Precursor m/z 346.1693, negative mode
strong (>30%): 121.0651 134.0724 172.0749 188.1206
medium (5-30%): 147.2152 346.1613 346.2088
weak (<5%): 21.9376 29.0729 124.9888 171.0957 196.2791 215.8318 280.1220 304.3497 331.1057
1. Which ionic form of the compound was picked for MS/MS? [M-H]-
2. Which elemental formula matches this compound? C20H21N5O
3. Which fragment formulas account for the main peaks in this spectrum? 280.1220 C15H14N5O-, 188.1206 C11H14N3-, 134.0724 C7H8N3-, 121.0651 C8H9O-
4. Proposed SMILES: N#Cc1ccc(C(=O)N2CC(c3nc(C4CC4)n[nH]3)C(C3CC3)C2)cc1
5. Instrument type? Bruker timsTOF Pro 2
6. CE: 40 eV
7. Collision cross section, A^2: 200.0
